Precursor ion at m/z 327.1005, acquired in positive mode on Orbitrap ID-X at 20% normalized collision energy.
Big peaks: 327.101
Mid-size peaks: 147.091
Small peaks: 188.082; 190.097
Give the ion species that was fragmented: [M+H]+
Monoisotopic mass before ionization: 326.0934
Formula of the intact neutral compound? C17H15ClN4O
Exercise: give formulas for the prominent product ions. 190.097 C10H12N3O+; 147.091 C9H11N2+
Molecular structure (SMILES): C(=O)(NN=Cc1cccc(Cl)c1)c1c(C)nc2ccc(C)cn12
